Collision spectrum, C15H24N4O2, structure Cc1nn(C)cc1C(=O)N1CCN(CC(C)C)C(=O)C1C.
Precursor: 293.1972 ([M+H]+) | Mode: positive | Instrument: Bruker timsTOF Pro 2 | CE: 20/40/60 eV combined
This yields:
123.0562	100
166.0988	17
222.1607	9
293.1977	8
100.1127	4
169.1347	3
CCS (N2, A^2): 172.8
